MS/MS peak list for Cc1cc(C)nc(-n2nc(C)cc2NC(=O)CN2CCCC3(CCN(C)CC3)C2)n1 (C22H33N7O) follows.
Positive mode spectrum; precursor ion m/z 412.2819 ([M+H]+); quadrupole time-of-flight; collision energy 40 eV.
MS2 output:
          MZ         Int.
    181.1710          100
    150.1286           19
    136.1127            8
    124.1131            7
    204.1254            6
    138.1285            4
    412.2826            4
    178.1234            2
CCS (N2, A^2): 199.3
